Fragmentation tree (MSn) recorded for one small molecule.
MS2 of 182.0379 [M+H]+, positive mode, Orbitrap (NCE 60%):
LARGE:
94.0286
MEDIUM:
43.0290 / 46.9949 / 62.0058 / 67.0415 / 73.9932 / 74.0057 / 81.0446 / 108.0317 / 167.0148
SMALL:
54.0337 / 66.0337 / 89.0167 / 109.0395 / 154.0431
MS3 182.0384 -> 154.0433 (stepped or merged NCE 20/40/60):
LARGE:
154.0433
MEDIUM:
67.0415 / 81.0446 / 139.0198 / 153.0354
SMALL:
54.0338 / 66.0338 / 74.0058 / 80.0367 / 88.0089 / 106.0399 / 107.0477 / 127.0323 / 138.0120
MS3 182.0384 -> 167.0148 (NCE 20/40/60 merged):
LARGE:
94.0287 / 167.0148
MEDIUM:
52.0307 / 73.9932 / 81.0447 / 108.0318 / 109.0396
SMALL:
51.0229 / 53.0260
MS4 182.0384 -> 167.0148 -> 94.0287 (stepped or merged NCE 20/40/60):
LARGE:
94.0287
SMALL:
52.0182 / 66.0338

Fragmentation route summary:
C7H8N3OS+ -(CO)-> C6H8N3S+
C7H8N3OS+ -(CH3)-> C6H5N3OS+
1. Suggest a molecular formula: C7H7N3OS
2. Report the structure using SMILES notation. CSc1n[nH]c(-c2ccco2)n1
